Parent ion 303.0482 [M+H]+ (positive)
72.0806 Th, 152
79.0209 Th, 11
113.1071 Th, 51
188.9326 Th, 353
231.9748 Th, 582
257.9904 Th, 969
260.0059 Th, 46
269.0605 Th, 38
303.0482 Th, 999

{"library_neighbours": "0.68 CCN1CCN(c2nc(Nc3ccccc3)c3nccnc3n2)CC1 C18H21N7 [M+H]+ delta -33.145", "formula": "C13H16Cl2N2S", "smiles": "C(C)N1CCN(C(=S)c2ccc(Cl)c(Cl)c2)CC1", "instrument": "Orbitrap ID-X", "collision_energy": "20% (normalized)"}
